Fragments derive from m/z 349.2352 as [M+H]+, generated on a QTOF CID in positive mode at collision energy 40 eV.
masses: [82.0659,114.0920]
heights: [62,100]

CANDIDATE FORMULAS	C17H28N6O2 (+1.6 ppm), C14H29FN6O3 (-1.7 ppm), C22H30F2O (+4.2 ppm), C14H32N6O2S (-8.1 ppm); 24 CHNOPSFCl formulas within 10 ppm
FORMULA	C17H28N6O2
FRAGMENTS	114.0920 C6H12NO+; 82.0659 C5H8N+
GROUPS	amide, methoxy, tertiary amine, piperazine, pyrrolidine, pyrimidine
SMILES	COC1CC(C(=O)N2CCN(c3ccnc(N(C)C)n3)CC2)N(C)C1
